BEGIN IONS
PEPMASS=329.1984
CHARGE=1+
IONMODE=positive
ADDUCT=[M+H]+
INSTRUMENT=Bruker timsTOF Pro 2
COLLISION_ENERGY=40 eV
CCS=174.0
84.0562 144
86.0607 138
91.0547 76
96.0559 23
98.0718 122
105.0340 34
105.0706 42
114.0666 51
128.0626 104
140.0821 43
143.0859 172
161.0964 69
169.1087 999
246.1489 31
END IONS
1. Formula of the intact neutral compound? C18H24N4O2
2. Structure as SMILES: CC(CCC(=O)N1CCOC(c2nncn2C)C1)c1ccccc1
